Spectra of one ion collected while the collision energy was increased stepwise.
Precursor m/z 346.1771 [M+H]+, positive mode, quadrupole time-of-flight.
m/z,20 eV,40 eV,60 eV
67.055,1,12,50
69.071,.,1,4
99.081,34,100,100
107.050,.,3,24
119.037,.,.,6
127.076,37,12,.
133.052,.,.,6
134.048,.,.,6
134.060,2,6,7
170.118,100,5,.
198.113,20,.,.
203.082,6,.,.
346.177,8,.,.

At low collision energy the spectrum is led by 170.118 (C9H16NO2+); at high energy, 99.081 (C6H11O+) takes over.
Fragments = 170.118 C9H16NO2+, 127.076 C7H11O2+, 107.050 C7H7O+, 99.081 C6H11O+, 67.055 C5H7+
Formula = C18H23N3O4
Smiles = COCC1(C(=O)NC(C)c2nc(-c3ccccc3OC)no2)CCC1
